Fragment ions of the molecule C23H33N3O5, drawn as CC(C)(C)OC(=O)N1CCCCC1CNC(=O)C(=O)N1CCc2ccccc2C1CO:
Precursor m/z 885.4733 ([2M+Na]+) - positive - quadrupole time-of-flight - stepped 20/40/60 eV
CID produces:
# mass/charge, Abund, Annotation
240.0632, 67, C12H11NNaO3+
332.1973, 57, C18H26N3O3+
354.1798, 147, C18H25N3NaO3+
398.1697, 226, C19H25N3NaO5+
454.2324, 1000, C23H33N3NaO5+
885.4785, 55, 
Collision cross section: 291.3
